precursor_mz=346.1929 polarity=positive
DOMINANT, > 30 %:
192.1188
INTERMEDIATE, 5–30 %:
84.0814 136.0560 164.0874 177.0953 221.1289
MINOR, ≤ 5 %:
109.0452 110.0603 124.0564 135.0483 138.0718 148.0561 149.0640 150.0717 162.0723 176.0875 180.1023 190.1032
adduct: [M+H]+
neutral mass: 345.1853
formula: C19H24FN3O2
smiles: Cc1cc(F)ccc1N1CCCC(NC(=O)Cc2c(C)noc2C)C1
name: 2-(3,5-dimethyl-1,2-oxazol-4-yl)-N-[1-(4-fluoro-2-methylphenyl)piperidin-3-yl]acetamide
instrument: Bruker timsTOF Pro 2
collision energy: 40 eV
ccs: 184.8
